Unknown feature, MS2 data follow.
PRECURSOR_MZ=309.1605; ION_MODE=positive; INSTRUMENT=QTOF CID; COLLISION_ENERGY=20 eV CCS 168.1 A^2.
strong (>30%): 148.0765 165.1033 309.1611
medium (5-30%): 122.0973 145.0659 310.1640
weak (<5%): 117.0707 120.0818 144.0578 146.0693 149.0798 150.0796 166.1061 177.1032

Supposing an [M+H]+ ion, M works out to 309.1605 - 1.0073 = 308.1532 Da.
At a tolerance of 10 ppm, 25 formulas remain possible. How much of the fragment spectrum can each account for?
C16H21FN2O3 -1.3 ppm, 83%
C19H20N2O2 +2.4 ppm, 82%
C9H18F2N8O2 +3.7 ppm, 48%
C12H17FN8O +7.4 ppm, 82%
C16H24N2O2S -8.5 ppm, 82%
Fragment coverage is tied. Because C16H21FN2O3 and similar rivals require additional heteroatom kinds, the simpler C19H20N2O2 is chosen (+2.4 ppm; RDBE 11).
MS2 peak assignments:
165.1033 C9H13N2O+, loss of C10H8O
148.0765 C9H10NO+, loss of C10H11NO
145.0659 C10H9O+, loss of C9H12N2O
122.0973 C8H12N+, loss of C11H9NO2
Fragment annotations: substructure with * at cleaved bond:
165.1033 *NC(=O)c1cccc(N(C)C)c1
148.0765 *C(=O)c1cccc(N(C)C)c1
145.0659 *CCc1cc2ccccc2o1
122.0973 *c1cccc(N(C)C)c1
Identified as CN(C)c1cccc(C(=O)NCCc2cc3ccccc3o2)c1 (molecular formula C19H20N2O2).
